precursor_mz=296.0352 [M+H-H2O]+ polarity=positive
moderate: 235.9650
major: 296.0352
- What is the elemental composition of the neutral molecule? C14H10F3NO2S
- Instrument: Orbitrap ID-X
- Energy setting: NCE 20
